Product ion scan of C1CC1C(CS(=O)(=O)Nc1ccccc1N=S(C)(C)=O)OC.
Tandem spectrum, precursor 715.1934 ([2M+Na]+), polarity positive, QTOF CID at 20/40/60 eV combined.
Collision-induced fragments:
101.003:6[C2H6NaOS+] 206.050:9 291.077:32 305.129:2 369.091:100[C14H22N2NaO4S2+]
CCS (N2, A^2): 252.9
